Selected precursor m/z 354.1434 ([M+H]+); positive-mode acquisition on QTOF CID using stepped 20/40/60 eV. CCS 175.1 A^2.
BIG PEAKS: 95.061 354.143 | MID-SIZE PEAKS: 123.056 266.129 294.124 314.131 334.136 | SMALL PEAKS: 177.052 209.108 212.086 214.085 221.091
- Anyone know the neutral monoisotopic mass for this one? 353.1351
- Parent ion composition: C17H19F3N3O2+
- What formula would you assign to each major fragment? 334.136 C17H18F2N3O2+, 314.131 C17H17FN3O2+, 294.124 C17H16N3O2+, 266.129 C16H16N3O+, 214.085 C11H11F3N+
- Formula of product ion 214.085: C11H11F3N+
- Identify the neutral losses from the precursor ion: FH (hydrogen fluoride) to 334.136
- From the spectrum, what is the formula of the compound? C17H18F3N3O2
- What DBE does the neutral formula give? 9
- Detected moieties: amide; alcohol; benzene ring; pyrrolidine; pyrazole; trifluoromethyl
- Structure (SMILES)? Cn1cc(CC(=O)N2CC(O)CC2c2cccc(C(F)(F)F)c2)cn1
